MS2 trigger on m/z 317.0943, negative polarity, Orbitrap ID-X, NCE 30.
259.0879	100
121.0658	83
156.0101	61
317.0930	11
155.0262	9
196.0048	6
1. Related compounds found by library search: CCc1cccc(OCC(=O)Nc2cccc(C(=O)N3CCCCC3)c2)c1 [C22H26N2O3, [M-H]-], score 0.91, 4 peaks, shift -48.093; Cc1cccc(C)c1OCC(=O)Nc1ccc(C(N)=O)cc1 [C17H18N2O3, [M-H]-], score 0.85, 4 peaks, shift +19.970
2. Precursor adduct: [M-H]-
3. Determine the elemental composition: C16H15FN2O4
4. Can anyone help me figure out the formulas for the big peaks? 259.0879 C14H12FN2O2-; 196.0048 C8H3FNO4-; 155.0262 C6H4FN2O2-; 121.0658 C8H9O-
5. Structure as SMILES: c1cc(OCC(=O)Nc2ccc(F)c([N+](=O)[O-])c2)ccc1CC
